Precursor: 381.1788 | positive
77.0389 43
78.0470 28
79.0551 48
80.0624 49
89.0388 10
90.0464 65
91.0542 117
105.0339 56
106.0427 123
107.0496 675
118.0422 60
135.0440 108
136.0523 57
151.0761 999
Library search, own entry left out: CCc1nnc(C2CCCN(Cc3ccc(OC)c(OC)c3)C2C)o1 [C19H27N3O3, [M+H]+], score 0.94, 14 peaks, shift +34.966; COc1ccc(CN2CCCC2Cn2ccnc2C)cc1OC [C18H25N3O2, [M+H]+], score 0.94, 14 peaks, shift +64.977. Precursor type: [M+Na]+. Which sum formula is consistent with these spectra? C20H26N2O4. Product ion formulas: 151.0761 C9H11O2+; 107.0496 C7H7O+; 106.0427 C7H6O+. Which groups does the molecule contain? ester, methoxy, benzene ring, pyrazole. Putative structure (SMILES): COc1ccc(COC(=O)c2cc(C3CC3)n(C(C)(C)C)n2)cc1OC. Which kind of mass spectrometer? Bruker timsTOF Pro 2. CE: 60 eV. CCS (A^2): 204.1.
